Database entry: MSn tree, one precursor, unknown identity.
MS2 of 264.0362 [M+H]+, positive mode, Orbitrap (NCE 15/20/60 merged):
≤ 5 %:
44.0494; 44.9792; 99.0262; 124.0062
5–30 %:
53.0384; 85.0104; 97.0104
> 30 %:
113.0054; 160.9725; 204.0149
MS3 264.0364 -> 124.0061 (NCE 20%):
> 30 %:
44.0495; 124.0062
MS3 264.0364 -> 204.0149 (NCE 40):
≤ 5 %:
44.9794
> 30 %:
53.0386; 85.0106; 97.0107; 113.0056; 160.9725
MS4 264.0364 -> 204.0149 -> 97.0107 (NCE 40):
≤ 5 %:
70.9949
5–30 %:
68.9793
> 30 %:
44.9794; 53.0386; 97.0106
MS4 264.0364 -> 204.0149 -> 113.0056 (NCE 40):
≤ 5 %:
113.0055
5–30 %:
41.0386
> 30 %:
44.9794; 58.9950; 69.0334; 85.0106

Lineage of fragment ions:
C9H14NO4S2+ -(C7H8OS)-> C2H6NO3S+
C9H14NO4S2+ -(C2H4O2)-> C7H10NO2S2+ -(C2H5NO2S)-> C5H5S+
Q: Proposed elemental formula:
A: C9H13NO4S2
Q: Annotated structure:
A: Cc1ccc(S(=O)(=O)N(C)CCC(=O)O)s1
